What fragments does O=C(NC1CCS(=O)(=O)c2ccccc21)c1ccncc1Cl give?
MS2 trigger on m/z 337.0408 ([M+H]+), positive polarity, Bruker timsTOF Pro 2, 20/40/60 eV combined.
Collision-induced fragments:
78.035 23
91.055 9
114.011 68
115.055 13
116.063 22
117.070 17
135.027 16
139.990 10
151.022 9
157.017 79
181.032 23
337.042 100
Collision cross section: 179.2
